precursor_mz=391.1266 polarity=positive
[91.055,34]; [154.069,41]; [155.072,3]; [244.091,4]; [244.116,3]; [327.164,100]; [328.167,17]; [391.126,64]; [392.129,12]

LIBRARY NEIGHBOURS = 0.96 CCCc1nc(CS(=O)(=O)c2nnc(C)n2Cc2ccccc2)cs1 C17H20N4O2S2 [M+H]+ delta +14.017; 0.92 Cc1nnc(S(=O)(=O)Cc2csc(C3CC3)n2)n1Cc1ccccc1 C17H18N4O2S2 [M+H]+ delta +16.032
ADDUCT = [M+H]+
CANDIDATE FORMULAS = C18H22N4O2S2 (+2.3 ppm), C17H18F4N2O4 (-2.4 ppm), C14H24F2O8S (+8.5 ppm); 155 CHNOPSFCl formulas within 10 ppm
FORMULA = C18H22N4O2S2
FRAGMENTS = 154.069 C8H12NS+, 91.055 C7H7+
DIAGNOSTIC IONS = 91.055 = benzyl/tropylium
NAME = 4-benzyl-3-[(2-tert-butyl-1,3-thiazol-4-yl)methanesulfonyl]-5-methyl-4H-1,2,4-triazole
SMILES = c1sc(C(C)(C)C)nc1CS(=O)(=O)c1nnc(C)n1Cc1ccccc1
INSTRUMENT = Bruker timsTOF Pro 2
COLLISION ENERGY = 20 eV
CCS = 189.5
